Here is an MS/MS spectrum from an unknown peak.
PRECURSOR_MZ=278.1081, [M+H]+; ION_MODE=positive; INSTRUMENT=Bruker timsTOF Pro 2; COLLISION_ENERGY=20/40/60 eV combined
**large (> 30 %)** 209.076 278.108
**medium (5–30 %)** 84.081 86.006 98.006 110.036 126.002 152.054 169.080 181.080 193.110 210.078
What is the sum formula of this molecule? C12H15N5OS
Translate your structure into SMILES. O=C(Cn1cncn1)N1CCCCC1c1nccs1
